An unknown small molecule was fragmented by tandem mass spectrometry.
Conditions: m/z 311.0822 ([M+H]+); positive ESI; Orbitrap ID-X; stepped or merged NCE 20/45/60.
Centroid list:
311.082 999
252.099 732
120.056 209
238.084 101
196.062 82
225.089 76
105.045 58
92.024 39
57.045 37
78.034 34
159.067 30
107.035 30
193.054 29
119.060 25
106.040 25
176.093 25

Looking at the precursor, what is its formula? C13H11N8S+
Top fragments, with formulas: 92.024 C4H2N3+, 78.034 C5H4N+
Any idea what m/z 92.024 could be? C4H2N3+
Precursor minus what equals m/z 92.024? C9H9N5S
Suggest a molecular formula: C13H10N8S
Anyone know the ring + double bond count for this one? 13
Proposed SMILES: Cn1c(Sc2ncc(C#N)c(N)n2)nnc1-c1ccncc1
